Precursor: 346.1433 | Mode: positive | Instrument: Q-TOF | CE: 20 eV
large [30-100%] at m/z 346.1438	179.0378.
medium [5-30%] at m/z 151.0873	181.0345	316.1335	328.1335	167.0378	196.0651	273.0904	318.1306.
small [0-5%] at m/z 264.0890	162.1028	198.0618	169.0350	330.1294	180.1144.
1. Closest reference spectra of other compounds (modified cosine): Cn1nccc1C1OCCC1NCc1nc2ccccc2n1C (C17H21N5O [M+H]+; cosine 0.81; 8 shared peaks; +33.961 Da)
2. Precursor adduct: [M+H]+
3. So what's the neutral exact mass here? 345.1356
4. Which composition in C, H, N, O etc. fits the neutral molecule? C17H20ClN5O
5. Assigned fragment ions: 328.1335 C17H19ClN5+; 316.1335 C16H19ClN5+; 264.0890 C13H15ClN3O+; 196.0651 C9H11ClN3+; 179.0378 C9H8ClN2+; 167.0378 C8H8ClN2+; 162.1028 C9H12N3+; 151.0873 C8H11N2O+
6. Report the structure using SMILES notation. Cn1nccc1C1OCCC1NCc1nc2cc(Cl)ccc2n1C
